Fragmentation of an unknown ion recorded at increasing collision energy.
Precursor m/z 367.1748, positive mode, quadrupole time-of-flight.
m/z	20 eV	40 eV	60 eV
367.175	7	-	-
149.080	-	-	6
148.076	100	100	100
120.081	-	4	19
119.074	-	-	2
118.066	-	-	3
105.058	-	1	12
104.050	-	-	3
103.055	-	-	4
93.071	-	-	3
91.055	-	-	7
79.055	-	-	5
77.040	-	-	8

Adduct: [M+H]+
Fragments: 148.076 C9H10NO+, 120.081 C8H10N+
Formula: C18H21F3N4O
Smiles: CN(C)c1ccc(C(=O)N2CCCC(c3ncc(C(F)(F)F)[nH]3)C2)cc1
